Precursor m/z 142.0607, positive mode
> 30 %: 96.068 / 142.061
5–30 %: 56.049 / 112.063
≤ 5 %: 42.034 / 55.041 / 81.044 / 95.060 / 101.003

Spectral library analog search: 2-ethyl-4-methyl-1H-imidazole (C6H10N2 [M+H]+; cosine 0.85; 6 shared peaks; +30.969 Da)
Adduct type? [M+H]+
Candidate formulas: C5H7N3O2 (-2.9 ppm)
Molecular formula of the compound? C5H7N3O2
What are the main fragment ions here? 96.068 C5H8N2+; 95.060 C5H7N2+
Which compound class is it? Azoles / Imidazoles
Molecular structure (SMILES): [O-][N+](=O)c1cnc(C)n1C
Annotated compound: dimetridazole
Which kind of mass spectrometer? Orbitrap ID-X
Which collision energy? 20% (normalized)
